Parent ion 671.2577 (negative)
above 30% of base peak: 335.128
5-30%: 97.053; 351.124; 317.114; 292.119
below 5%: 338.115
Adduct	[2M-H]-
Neutral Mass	336.1335
Formula	C17H16N6O2
Fragments	317.114 C17H13N6O-
Smiles	Cn1cc(C(=O)N2CCc3nnc(-c4ccncc4)cc3C2)[nH]c1=O
Instrument	Bruker timsTOF Pro 2
Collision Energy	40 eV
Ccs	257.3
